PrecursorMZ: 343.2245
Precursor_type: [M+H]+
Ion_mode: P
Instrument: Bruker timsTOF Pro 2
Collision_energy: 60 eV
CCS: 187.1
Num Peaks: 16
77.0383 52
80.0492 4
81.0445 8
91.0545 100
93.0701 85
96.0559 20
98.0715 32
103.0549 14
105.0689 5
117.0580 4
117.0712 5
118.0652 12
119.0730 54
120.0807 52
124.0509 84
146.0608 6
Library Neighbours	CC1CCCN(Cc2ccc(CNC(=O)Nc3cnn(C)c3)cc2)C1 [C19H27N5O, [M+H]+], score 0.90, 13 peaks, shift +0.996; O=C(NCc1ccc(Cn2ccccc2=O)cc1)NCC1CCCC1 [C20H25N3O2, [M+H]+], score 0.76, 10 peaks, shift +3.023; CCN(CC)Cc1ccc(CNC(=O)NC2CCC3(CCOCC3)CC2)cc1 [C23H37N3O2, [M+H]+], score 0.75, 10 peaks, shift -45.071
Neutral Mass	342.2168
Formula	C18H26N6O
Fragments	124.0509 C5H6N3O+; 120.0807 C8H10N+; 119.0730 C8H9N+; 98.0715 C4H8N3+; 96.0559 C4H6N3+; 93.0701 C7H9+; 91.0545 C7H7+; 77.0383 C6H5+
Smiles	CN1CCN(Cc2ccc(CNC(=O)Nc3ccn(C)n3)cc2)CC1
